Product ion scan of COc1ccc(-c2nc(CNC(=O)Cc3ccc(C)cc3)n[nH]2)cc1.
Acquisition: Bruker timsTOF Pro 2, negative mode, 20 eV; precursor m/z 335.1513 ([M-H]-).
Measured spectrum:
Tall | 203.0940 [C10H11N4O-],335.1507 [C19H19N4O2-]
Medium | 188.0708,320.1273 [C18H16N4O2-]
Ion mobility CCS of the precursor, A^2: 203.3
